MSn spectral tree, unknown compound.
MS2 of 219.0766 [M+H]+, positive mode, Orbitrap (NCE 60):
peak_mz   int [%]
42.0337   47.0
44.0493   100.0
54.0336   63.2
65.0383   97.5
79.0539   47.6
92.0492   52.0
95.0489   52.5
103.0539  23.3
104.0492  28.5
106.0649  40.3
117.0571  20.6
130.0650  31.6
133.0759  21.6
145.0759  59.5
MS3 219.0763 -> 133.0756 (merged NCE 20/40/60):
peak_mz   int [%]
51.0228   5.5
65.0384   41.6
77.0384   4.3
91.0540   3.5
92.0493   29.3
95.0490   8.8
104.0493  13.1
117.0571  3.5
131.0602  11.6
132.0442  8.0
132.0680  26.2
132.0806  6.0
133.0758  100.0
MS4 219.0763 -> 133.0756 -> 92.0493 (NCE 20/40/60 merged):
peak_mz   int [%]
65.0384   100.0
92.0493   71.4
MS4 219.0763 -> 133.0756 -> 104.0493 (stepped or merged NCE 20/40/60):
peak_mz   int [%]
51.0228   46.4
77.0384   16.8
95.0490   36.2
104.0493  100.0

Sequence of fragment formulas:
C11H11N2O3+ -(C3H2O3)-> C8H9N2+ -(C2H3N)-> C6H6N+
C11H11N2O3+ -(C3H2O3)-> C8H9N2+ -(CH3N)-> C7H6N+
FORMULA: C11H10N2O3
SMILES: CC1=NN(c2ccc(C(=O)O)cc2)C(=O)C1
